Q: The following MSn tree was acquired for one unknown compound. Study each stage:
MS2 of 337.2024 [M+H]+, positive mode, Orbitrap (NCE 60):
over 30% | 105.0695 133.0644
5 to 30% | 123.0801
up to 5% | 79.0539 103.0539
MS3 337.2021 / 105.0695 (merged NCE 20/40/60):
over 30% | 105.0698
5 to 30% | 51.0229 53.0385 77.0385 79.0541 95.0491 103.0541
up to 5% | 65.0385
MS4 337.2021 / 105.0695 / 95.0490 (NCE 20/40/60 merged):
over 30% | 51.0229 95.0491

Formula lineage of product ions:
C20H25N4O+, minus C12H16N4O gives C8H9+
formula	C20H24N4O
smiles	Cc1ccc(C(=O)N2CCN(c3ccc(C4CC4)nn3)CC2)c(C)c1
